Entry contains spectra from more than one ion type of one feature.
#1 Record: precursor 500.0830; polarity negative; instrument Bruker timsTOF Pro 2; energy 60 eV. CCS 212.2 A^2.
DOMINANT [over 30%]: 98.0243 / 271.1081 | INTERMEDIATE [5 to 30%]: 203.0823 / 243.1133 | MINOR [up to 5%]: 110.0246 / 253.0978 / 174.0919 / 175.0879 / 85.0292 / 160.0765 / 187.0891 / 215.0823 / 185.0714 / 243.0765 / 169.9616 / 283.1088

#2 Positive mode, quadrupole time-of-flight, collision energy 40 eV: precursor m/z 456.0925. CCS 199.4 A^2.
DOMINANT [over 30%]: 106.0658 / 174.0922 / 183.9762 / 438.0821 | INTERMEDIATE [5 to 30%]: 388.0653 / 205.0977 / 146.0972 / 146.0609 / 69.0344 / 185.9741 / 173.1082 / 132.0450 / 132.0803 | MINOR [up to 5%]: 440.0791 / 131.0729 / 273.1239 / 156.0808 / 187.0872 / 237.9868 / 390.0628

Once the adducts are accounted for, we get 455.0848 from 500.0830 as [M+HCOO]-; 455.0852 from 456.0925 as [M+H]+.
Q: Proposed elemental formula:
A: C22H22BrN3O3
Q: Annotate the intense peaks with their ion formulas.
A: from the [M+HCOO]- precursor, 271.1081 C15H15N2O3-; 243.1133 C14H15N2O2-; 203.0823 C11H11N2O2-; 110.0246 C5H4NO2-; 98.0243 C4H4NO2-
Q: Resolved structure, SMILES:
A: O=C(NCc1cccc(NC(=O)C2CC2)c1)C1CC(=O)N(c2ccc(Br)cc2)C1
